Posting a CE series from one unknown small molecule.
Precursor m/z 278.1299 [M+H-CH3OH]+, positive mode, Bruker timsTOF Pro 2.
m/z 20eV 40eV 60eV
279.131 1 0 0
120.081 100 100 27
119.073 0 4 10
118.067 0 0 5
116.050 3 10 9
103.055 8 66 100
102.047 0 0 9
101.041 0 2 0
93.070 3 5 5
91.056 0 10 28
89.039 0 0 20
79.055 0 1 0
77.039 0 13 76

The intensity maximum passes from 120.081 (C8H10N+) at low energy to 103.055 (C8H7+) at high energy.
Q: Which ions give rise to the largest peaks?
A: 120.081 C8H10N+, 119.073 C8H9N+, 103.055 C8H7+, 91.056 C7H7+, 89.039 C7H5+, 77.039 C6H5+
Q: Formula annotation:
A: C18H19N3O2
Q: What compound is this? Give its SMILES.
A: COC(CNC(=O)NCc1ccc(C#N)cc1)c1ccccc1
